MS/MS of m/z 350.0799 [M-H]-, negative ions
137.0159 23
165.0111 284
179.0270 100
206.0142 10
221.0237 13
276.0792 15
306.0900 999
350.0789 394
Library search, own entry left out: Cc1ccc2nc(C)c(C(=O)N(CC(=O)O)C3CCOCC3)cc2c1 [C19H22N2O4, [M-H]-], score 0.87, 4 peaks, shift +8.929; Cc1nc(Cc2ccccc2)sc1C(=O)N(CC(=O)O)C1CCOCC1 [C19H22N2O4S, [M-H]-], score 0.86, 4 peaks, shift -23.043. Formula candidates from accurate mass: C17H18ClNO5 (-0.5 ppm), C14H23FNO2PS2 (-5.7 ppm), C11H23Cl2NO7 (+5.8 ppm); 105 CHNOPSFCl formulas within 10 ppm. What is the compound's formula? C17H18ClNO5. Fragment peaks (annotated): 306.0900 C16H17ClNO3-, 165.0111 C9H6ClO-. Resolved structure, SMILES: Cc1c(C(=O)N(CC(=O)O)C2CCOCC2)oc2c(Cl)cccc12. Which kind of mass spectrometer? Bruker timsTOF Pro 2. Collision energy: 20 eV. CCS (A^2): 185.8.
